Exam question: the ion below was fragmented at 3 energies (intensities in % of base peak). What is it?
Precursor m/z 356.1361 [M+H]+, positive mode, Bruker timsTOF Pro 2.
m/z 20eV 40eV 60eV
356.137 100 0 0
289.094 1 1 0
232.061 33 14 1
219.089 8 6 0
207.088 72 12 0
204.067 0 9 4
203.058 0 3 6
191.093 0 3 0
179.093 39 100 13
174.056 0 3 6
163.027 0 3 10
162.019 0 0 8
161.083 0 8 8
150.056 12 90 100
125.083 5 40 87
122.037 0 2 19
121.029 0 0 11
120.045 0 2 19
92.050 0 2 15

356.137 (C17H18N5O4+) rules the low-energy spectrum, and 150.056 (C8H8NO2+) rules the high-energy one.
formula: C17H17N5O4
smiles: O=C(Nc1nncn1C1CC1)C1CC(=O)N(c2ccc3c(c2)OCO3)C1
name: 1-(1,3-dioxaindan-5-yl)-N-(4-cyclopropyl-4H-1,2,4-triazol-3-yl)-5-oxopyrrolidine-3-carboxamide
